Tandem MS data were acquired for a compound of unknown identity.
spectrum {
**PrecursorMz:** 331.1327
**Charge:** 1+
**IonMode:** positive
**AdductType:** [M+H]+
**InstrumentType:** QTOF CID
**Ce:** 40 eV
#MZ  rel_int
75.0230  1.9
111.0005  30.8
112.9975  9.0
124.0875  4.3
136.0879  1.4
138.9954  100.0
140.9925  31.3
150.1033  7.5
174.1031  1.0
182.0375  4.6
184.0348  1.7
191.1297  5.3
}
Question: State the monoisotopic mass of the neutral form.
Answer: 330.1247
Question: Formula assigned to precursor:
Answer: C17H20ClN4O+
Question: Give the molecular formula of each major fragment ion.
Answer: 150.1033 C8H12N3+, 138.9954 C7H4ClO+, 111.0005 C6H4Cl+
Question: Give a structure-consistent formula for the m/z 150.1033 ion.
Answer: C8H12N3+
Question: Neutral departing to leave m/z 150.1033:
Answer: C9H8ClNO
Question: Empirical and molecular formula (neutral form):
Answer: C17H19ClN4O
Question: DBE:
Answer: 10
Question: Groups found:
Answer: amide; aniline nitrogen; benzene ring; piperazine; pyrimidine; aryl chloride
Question: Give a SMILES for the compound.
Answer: Cc1cnc(N2CCN(C(=O)c3cccc(Cl)c3)CC2)nc1C
